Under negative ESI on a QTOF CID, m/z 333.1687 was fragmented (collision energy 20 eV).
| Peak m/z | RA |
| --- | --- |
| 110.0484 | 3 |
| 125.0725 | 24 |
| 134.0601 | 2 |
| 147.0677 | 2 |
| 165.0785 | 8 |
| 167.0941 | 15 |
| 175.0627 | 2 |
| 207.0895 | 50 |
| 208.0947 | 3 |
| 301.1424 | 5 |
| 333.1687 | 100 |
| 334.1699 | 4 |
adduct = [M-H]-
formula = C15H22N6O3
smiles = C(Oc1c(C)nn(C)c1C)C(=O)N1CC(OC)CC1c1ncn[nH]1
